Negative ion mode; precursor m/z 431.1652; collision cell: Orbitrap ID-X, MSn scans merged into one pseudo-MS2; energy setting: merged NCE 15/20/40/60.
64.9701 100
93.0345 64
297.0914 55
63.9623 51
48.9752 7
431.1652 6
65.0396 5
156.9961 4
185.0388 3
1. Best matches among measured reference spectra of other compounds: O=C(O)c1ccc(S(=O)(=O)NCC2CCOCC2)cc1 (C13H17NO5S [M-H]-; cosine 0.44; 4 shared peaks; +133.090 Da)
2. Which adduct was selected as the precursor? [M-H]-
3. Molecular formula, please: C22H28N2O5S
4. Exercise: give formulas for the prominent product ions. 297.0914 C13H17N2O4S-; 93.0345 C6H5O-; 64.9701 HO2S-; 63.9623 O2S-; 48.9752 HOS-
5. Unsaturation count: 10
6. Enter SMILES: C(CS(=O)(=O)NCC1CCN(C(=O)Oc2ccccc2)CC1)c1ccc(OC)cc1
